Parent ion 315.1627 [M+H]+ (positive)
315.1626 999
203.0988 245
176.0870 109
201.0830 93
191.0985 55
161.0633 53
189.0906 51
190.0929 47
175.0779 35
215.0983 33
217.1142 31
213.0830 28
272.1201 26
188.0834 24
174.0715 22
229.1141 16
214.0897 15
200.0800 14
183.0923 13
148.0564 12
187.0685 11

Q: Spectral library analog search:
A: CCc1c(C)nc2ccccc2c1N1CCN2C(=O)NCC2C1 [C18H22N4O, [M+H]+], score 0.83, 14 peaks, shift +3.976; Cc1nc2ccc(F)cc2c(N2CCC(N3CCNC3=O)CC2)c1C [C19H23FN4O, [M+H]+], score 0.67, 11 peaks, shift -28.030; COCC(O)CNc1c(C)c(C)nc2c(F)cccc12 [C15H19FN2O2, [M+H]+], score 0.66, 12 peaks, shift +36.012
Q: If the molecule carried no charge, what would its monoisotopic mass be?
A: 314.1543
Q: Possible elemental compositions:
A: C13H27FO5S (-2.9 ppm), C17H19FN4O (+3.6 ppm), C20H18N4 (+7.2 ppm); 34 CHNOPSFCl formulas within 10 ppm
Q: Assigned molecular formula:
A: C17H19FN4O
Q: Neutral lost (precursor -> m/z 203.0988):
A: C5H8N2O
Q: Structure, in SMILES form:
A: Cc1nc2ccc(F)cc2c(N2CCN3C(=O)NCC3C2)c1C
Q: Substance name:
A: 7-(6-fluoro-2,3-dimethylquinolin-4-yl)-octahydroimidazo[1,5-a]pyrazin-3-one
Q: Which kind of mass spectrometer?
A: Bruker timsTOF Pro 2
Q: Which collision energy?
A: 20/40/60 eV combined
Q: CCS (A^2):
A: 173.6
